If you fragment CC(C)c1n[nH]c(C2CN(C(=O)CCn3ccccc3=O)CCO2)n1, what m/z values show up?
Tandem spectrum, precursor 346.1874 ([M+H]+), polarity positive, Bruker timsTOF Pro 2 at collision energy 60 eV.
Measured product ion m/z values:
96.0449 100 C5H6NO+
154.0979 31 C7H12N3O+
126.1030 26 C6H12N3+
197.1401 19 C9H17N4O+
78.0338 18 C5H4N+
152.1158 17
138.1029 12 C7H12N3+
165.1146 11 C8H13N4+
Ion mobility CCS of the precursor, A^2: 174.7
